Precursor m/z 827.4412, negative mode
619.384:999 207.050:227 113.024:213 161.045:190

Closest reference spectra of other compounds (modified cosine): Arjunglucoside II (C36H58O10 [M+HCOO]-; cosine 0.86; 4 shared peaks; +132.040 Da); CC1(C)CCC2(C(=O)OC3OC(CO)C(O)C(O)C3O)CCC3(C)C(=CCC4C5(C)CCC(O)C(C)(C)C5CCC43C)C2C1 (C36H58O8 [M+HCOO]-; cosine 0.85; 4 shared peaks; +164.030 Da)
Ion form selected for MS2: [M+HCOO]-
Formula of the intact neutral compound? C41H66O14
What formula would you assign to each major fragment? 619.384 C35H55O9-; 207.050 C7H11O7-; 161.045 C6H9O5-; 113.024 C5H5O3-
Chemical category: Prenol lipids / Terpene glycosides
State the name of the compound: 3-Ara-28-Glc-Bayogenin
What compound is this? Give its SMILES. CC1(C)CCC2(C(=O)OC3OC(CO)C(O)C(O)C3O)CCC3(C)C(=CCC4C5(C)CC(O)C(OC6OCC(O)C(O)C6O)C(C)(CO)C5CCC43C)C2C1
Most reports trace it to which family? Fabaceae
Instrument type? Orbitrap ID-X
Energy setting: NCE 20%
